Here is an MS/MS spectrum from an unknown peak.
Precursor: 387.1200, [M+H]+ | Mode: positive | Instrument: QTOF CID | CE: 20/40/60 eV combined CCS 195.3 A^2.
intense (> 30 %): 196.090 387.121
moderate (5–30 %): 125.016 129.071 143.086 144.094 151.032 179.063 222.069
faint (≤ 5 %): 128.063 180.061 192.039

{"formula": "C17H18ClF3N4O", "smiles": "C(=O)(Nc1cnn(CC(F)(F)F)c1)N1CCC(c2cccc(Cl)c2)CC1"}
